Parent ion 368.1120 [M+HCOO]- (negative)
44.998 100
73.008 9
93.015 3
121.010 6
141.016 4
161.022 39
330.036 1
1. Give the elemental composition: C17H16F3NO2
2. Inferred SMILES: O=C(Cc1ccccc1)NCCOc1cccc(C(F)(F)F)c1
3. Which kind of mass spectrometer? Orbitrap ID-X, MSn scans merged into one pseudo-MS2
4. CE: NCE 15/20/40/60 merged
